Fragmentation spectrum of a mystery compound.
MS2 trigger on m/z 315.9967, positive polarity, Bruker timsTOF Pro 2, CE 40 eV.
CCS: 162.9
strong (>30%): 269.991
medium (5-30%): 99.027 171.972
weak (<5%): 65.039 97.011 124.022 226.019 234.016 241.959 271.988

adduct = [M+H]+
neutral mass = 314.9888
precursor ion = C13H12Cl2NO2S+
fragments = 269.991 C12H10Cl2NS+
neutral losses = CH2O2 (formic acid (or H2O + CO)) to 269.991
formula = C13H11Cl2NO2S
groups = carboxylic acid; benzene ring; thiazole; aryl chloride
smiles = Clc1cccc(Cl)c1-c1nc(C(C)(C)C(=O)O)cs1
name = 2-[2-(2,6-dichlorophenyl)-1,3-thiazol-4-yl]-2-methylpropanoic acid
